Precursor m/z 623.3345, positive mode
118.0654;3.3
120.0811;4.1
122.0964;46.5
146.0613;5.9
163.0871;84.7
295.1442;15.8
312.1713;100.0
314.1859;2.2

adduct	[2M+H]+
formula	C18H21N3O2
precursor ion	C36H43N6O4+
smiles	O=C(CNc1cccc(C(N)=O)c1C)N(CC)c1ccccc1
instrument	Bruker timsTOF Pro 2
collision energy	stepped 20/40/60 eV
ccs	253.2
